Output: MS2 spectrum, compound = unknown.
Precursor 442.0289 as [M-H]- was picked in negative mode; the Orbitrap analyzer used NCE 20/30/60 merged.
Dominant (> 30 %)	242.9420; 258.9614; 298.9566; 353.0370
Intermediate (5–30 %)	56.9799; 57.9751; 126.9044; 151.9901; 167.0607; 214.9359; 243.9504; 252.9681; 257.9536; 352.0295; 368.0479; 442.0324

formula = C20H15Cl2N5OS
smiles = c1ccc2ccc(NC(=O)CSc3nnc(-c4ccc(Cl)c(Cl)c4)n3N)cc2c1
